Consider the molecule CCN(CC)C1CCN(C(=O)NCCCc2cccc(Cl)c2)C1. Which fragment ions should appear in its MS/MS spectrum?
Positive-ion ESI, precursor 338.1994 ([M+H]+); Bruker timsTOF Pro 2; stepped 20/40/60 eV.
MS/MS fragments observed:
m/z            rel. int. [%]
338.200        100
141.103        47
169.134        43
70.065         17
115.123        11
86.096         9
126.128        7
125.016        7
85.040         7
143.155        7
98.097         6
265.110        5
72.081         4
96.045         4
74.096         3
113.071        3
310.168        3
84.081         3
68.050         2
Ion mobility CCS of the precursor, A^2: 175.5
